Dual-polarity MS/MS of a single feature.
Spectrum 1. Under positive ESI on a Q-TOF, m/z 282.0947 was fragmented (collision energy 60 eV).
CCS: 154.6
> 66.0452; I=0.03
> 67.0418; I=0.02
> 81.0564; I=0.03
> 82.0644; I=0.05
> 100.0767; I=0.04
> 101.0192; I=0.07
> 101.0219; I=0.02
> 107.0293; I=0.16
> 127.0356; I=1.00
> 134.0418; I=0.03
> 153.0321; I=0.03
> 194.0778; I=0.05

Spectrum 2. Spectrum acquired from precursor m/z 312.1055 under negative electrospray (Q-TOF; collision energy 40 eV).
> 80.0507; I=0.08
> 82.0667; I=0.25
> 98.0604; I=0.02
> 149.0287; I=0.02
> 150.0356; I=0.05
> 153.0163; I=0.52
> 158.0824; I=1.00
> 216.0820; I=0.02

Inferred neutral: 313.1136 from 282.0947 as [M+H-CH3OH]+; 313.1128 from 312.1055 as [M-H]-
1. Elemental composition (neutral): C15H17F2NO4
2. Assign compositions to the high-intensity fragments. from the [M-H]- precursor, 158.0824 C7H12NO3-; 153.0163 C8H3F2O-; 150.0356 C8H5FNO-; 82.0667 C5H8N-; 80.0507 C5H6N-
3. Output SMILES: c1(F)cccc(F)c1CC(=O)N1CCCC1(COC)C(=O)O
